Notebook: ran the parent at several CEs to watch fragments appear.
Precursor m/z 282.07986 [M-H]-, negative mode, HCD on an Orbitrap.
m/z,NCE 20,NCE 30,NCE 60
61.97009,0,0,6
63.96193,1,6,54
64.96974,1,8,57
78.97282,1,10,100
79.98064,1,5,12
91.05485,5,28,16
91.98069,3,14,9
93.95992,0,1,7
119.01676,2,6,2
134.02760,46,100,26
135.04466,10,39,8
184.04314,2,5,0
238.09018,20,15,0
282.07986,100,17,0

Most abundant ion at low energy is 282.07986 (C13H16NO4S-); at high energy it is 78.97282 (HNO2S-).
{"fragments": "238.09018 C12H16NO2S-; 135.04466 C8H7O2-; 134.02760 C4H8NO2S-; 91.98069 CH2NO2S-; 91.05485 C7H7-; 79.98064 H2NO2S-; 78.97282 HNO2S-; 64.96974 HO2S-", "formula": "C13H17NO4S", "smiles": "c1ccc(C(=O)O)cc1CCNS(=O)(=O)CC1CC1"}
